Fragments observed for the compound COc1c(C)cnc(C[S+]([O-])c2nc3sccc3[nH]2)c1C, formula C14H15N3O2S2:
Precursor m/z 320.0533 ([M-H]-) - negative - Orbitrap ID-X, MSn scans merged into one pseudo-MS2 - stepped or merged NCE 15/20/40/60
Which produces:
+++, 30-100%: 89.0142	121.9939 [C5H2N2S-]	169.9604 [C5H2N2OS2-] | ++, 5-30%: 81.9754	137.9887 | +, 0-5%: 57.9753	62.0033	65.0142
